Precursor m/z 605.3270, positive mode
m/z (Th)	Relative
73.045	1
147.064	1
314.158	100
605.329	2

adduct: [2M+Na]+
neutral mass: 291.1695
formula: C14H21N5O2
fragments: 314.158 C14H21N5NaO2+
smiles: CN(Cc1nnc[nH]1)C(=O)C1CC(=O)N(C2CCCC2)C1
instrument: Bruker timsTOF Pro 2
collision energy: stepped 20/40/60 eV
ccs: 236.5
